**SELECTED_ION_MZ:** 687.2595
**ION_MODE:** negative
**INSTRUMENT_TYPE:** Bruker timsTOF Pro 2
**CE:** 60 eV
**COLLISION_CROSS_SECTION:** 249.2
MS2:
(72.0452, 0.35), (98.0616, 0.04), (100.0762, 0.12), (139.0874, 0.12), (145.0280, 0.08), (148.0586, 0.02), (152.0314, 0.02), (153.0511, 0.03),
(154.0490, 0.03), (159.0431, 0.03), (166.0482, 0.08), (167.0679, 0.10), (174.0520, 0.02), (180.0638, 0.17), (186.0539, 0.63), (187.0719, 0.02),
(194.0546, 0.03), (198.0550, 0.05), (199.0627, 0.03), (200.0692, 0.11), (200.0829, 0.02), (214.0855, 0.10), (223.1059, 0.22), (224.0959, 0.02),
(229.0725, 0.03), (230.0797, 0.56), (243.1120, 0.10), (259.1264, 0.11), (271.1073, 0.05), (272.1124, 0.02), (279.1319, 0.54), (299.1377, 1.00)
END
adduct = [2M-H]-
formula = C16H19F3N2O3
fragments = 299.1377 C15H18F3N2O-, 279.1319 C15H17F2N2O-, 200.0692 C10H9F3N-, 186.0539 C9H7F3N-, 167.0679 C10H9F2-, 139.0874 C7H11N2O-, 100.0762 C5H10NO-, 72.0452 C3H6NO-
rdbe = 7
smiles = CC(C(=O)O)C(=O)N1CCN(Cc2ccc(C(F)(F)F)cc2)CC1
